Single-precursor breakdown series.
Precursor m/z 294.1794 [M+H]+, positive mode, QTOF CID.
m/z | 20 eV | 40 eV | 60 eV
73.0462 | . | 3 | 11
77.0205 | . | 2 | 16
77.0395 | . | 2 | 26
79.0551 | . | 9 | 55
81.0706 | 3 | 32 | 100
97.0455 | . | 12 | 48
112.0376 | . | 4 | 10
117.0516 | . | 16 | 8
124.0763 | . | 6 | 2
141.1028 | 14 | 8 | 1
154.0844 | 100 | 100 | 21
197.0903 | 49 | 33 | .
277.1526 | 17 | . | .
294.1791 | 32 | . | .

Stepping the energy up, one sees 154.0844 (C6H11F3N+) lose its lead to 81.0706 (C6H9+).
formula: C13H22F3N3O
smiles: C1N(C(=O)NC2CCC(CN)C2)CC1(C)CC(F)(F)F
name: N-[3-(aminomethyl)cyclopentyl]-3-methyl-3-(2,2,2-trifluoroethyl)azetidine-1-carboxamide
